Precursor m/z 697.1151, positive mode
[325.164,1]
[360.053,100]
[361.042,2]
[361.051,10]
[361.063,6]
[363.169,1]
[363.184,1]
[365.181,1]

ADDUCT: [2M+Na]+
FORMULA: C16H11N5O2S
FRAGMENTS: 360.053 C16H11N5NaO2S+
INSTRUMENT: Bruker timsTOF Pro 2
COLLISION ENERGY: 20 eV
CCS: 261.0
